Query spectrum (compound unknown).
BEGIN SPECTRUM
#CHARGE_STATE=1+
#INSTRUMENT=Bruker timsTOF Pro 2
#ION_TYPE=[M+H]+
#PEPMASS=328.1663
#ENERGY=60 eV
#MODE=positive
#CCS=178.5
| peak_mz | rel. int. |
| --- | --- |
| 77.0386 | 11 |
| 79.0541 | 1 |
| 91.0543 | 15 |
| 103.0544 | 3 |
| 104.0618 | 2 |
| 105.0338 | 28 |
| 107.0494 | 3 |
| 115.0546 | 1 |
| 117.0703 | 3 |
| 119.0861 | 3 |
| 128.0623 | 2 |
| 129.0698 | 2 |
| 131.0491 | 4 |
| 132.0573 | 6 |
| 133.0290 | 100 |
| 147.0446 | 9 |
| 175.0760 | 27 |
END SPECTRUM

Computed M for [M+H]+: 328.1663 - 1.0073 = 327.1590
10 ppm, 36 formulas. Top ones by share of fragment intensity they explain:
C11H21N9OS +0.1 ppm, 100%
C15H22FN3O4 -1.3 ppm, 100%
C18H21N3O3 +2.2 ppm, 100%
Tied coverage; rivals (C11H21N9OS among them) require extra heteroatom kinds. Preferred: C18H21N3O3, +2.2 ppm, RDBE 10.
Can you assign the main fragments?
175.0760 C11H11O2+, loss of C7H11N3O
147.0446 C9H7O2+, loss of C9H15N3O
133.0290 C8H5O2+, loss of C10H17N3O
132.0573 C7H6N3+, loss of C11H16O3
131.0491 C9H7O+, loss of C9H15N3O2
119.0861 C9H11+, loss of C9H11N3O3
105.0338 C7H5O+, loss of C11H17N3O2; benzoyl
91.0543 C7H7+, loss of C11H15N3O3
77.0386 C6H5+, loss of C12H17N3O3; phenyl
Suggested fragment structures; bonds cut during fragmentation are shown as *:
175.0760 *C(=O)c1cccc2c1OCC2(C)C
132.0573 *NC1CC(*)C1n1cccn1
Assigned: N-[(1S,2R,3R)-3-hydroxy-2-(1H-pyrazol-1-yl)cyclobutyl]-3,3-dimethyl-2,3-dihydro-1-benzofuran-7-carboxamide / C18H21N3O3 / CC1(C)COc2c(C(=O)NC3CC(O)C3n3cccn3)cccc21
Because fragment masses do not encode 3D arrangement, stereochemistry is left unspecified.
